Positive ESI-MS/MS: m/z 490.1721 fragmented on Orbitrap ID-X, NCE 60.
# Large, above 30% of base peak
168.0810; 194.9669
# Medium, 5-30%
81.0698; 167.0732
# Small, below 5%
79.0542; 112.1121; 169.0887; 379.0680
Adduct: [M+H]+
Formula: C28H28ClN3OS
Smiles: c1(-c2ccncc2)cccc(CN(C(=O)c2sc3ccccc3c2Cl)C2CCC(NC)CC2)c1
